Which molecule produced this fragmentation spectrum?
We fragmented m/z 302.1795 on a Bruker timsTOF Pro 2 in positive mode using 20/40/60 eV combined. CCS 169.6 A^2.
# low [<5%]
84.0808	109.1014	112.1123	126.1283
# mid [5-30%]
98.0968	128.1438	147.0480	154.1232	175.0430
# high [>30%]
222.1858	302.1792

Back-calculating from [M+H]+, 302.1795 - 1.0073 yields a neutral mass of 301.1722 Da.
10 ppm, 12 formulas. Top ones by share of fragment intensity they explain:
C10H22F3N5O2 -1.1 ppm, 67%
C13H21F2N5O +2.7 ppm, 67%
C11H26F2N3O2P -2.8 ppm, 67%
C15H27NO3S +3.5 ppm, 100%
C10H25F2N5OS -8.5 ppm, 67%
Of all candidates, C15H27NO3S explains the product ions best (+3.5 ppm, RDBE 3).
Fragment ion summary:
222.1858 C14H24NO+, loss of CH4O2S
175.0430 C7H11O3S+, loss of C8H17N
154.1232 C9H16NO+, loss of C6H12O2S
147.0480 C6H11O2S+, loss of C9H17NO
128.1438 C8H18N+, loss of C7H10O3S
126.1283 C8H16N+, loss of C7H12O3S
98.0968 C6H12N+, loss of C9H16O3S
Fragmentation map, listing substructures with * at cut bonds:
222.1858 *CC1(CC(=O)N2CCCC(CC)CC2)CC1
175.0430 *C(=O)CC1(CS(C)(=O)=O)CC1
154.1232 *C(=O)N1CCCC(CC)CC1
147.0480 *CC1(CS(C)(=O)=O)CC1
Answer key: 1-(4-ethylazepan-1-yl)-2-[1-(methanesulfonylmethyl)cyclopropyl]ethan-1-one (C15H27NO3S); SMILES CCC1CCCN(C(=O)CC2(CS(C)(=O)=O)CC2)CC1
